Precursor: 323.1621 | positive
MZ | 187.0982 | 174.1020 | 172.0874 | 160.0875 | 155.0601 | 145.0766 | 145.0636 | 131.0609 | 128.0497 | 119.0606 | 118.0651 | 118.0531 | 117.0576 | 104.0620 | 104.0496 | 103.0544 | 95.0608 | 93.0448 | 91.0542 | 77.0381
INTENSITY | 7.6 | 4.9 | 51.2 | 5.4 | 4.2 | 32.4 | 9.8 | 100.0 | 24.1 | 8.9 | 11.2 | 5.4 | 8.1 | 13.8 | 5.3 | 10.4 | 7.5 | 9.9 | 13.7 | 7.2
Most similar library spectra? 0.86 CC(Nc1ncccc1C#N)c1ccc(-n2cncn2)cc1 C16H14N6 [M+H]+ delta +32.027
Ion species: [M+H]+
Give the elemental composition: C17H18N6O
Structure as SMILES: Cc1cnc(C(=O)N(C)C(C)c2ccc(-n3cncn3)cc2)cn1
MS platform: Bruker timsTOF Pro 2
CE: 60 eV
CCS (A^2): 191.4
